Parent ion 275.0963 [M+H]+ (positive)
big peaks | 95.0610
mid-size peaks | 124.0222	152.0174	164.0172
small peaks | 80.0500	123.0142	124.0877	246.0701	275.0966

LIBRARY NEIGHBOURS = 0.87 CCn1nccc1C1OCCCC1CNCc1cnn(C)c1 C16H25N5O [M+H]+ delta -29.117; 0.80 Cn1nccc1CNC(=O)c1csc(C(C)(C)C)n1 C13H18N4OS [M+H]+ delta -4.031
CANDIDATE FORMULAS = C13H14N4OS (+0.7 ppm), C10H12F6N2 (-5.3 ppm), C9H14N4O6 (-8.4 ppm); 31 CHNOPSFCl formulas within 10 ppm
FORMULA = C13H14N4OS
NAME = {[2-(furan-2-yl)-1,3-thiazol-5-yl]methyl}[(1-methyl-1H-pyrazol-4-yl)methyl]amine
SMILES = Cn1cc(CNCc2cnc(-c3ccco3)s2)cn1
INSTRUMENT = Bruker timsTOF Pro 2
COLLISION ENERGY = 20/40/60 eV combined
CCS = 160.0
